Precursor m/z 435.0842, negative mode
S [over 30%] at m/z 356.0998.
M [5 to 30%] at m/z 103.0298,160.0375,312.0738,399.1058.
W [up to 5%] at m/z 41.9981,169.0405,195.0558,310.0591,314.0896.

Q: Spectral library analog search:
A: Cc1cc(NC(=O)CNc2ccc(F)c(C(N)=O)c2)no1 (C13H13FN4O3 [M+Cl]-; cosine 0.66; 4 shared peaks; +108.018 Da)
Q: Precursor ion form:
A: [M+Cl]-
Q: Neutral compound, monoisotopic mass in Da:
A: 400.1147
Q: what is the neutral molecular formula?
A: C20H15F3N4O2
Q: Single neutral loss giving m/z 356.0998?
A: CH2ClNO
Q: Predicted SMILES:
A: CC(=O)C1=C(C)N(c2cccc(C(F)(F)F)c2)C(=O)NC1c1ccc(C#N)nc1
Q: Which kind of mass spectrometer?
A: Orbitrap ID-X, MSn scans merged into one pseudo-MS2
Q: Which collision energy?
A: NCE 15/20/40/60 merged
